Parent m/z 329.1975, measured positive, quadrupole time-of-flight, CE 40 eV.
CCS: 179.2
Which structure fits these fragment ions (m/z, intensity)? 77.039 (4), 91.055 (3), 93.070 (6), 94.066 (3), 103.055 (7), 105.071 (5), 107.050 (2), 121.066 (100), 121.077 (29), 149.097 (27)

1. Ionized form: [M+H]+
2. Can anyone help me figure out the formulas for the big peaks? 149.097 C10H13O+; 121.077 C7H9N2+; 121.066 C8H9O+
3. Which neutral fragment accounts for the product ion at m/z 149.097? C8H12N4O
4. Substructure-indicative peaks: 91.055 = benzyl/tropylium; 77.039 = phenyl
5. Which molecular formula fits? C18H24N4O2
6. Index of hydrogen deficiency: 9
7. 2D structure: CCOc1ccccc1CCNC(=O)NC1CCc2cn[nH]c2C1
8. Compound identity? 1-[2-(2-ethoxyphenyl)ethyl]-3-(4,5,6,7-tetrahydro-1H-indazol-6-yl)urea
